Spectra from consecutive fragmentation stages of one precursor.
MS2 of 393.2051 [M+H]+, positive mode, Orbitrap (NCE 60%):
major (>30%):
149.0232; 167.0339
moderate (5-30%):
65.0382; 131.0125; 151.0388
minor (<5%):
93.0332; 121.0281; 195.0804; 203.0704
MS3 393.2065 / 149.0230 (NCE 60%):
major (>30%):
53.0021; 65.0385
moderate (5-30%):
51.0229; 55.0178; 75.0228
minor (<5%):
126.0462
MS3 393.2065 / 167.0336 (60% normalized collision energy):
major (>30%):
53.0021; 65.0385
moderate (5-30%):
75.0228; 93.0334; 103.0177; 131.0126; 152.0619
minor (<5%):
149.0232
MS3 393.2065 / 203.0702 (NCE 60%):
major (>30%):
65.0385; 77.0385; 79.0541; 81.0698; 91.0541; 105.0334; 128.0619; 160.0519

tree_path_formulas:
C25H29O4+, minus C17H24O gives C8H5O3+
C25H29O4+, minus C13H18O gives C12H11O3+
- What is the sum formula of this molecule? C25H28O4
- Tentative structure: CC(C)=CCc1cc(C2CC(=O)c3ccc(O)c(CC=C(C)C)c3O2)ccc1O
- Proposed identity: Glabrol
